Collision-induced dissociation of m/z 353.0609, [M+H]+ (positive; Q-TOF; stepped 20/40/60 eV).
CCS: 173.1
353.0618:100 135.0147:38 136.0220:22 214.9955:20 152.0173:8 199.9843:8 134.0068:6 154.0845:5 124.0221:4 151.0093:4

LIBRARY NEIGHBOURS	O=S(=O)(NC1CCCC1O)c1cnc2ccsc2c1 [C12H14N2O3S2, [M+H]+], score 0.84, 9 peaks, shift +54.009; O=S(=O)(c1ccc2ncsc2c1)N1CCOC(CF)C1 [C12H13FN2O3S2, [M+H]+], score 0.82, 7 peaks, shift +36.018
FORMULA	C13H15F3N2O2S2
FRAGMENTS	199.9843 C7H6NO2S2+, 154.0845 C6H11F3N+, 136.0220 C7H6NS+
SMILES	CCC(CNS(=O)(=O)c1cnc2ccsc2c1)CC(F)(F)F
